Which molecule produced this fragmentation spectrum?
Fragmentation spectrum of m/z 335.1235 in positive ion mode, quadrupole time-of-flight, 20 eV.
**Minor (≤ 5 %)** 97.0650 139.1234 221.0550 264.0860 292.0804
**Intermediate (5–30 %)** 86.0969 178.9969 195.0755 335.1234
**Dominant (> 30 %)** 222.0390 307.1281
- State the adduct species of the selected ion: [M+H]+
- What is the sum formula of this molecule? C17H19FN2O2S
- Give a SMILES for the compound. CCCC1(C)C(=O)NCCN1C(=O)c1cc2cc(F)ccc2s1
